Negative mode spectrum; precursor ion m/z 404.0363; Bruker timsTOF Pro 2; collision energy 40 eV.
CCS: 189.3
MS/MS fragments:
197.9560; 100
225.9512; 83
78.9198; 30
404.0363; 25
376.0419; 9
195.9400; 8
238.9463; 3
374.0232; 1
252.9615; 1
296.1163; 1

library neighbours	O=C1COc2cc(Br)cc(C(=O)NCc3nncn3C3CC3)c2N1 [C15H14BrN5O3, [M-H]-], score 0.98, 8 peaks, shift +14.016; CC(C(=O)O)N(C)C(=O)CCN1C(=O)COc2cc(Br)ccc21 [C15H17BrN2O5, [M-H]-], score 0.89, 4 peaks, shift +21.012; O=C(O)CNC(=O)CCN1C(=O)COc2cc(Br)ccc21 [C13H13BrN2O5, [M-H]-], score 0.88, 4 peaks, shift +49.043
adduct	[M-H]-
formula	C16H16BrN5O3
fragments	376.0419 C15H15BrN5O2-; 238.9463 C8H4BrN2O2-; 225.9512 C8H5BrNO2-; 197.9560 C7H5BrNO-; 195.9400 C7H3BrNO-; 78.9198 Br-
smiles	Cn1nc(C2CC2)nc1CNC(=O)c1cc(Br)cc2c1NC(=O)CO2
